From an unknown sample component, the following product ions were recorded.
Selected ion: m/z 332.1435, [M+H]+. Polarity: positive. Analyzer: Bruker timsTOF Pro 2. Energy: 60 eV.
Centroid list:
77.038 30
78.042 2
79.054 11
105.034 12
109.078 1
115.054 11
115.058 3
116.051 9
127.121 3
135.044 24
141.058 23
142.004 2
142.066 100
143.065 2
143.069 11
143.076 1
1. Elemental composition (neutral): C17H21N3O2S
2. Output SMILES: O=S(=O)(Cc1cccc2cccnc12)N1CCN2CCCC2C1
